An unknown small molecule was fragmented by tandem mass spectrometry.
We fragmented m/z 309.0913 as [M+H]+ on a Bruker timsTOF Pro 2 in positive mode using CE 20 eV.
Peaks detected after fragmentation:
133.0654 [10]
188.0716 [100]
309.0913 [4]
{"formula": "C14H16N2O4S", "groups": "methoxy, sulfonamide, benzene ring", "smiles": "COc1ccc(-c2cnc(CN3CCCS3(=O)=O)o2)cc1"}
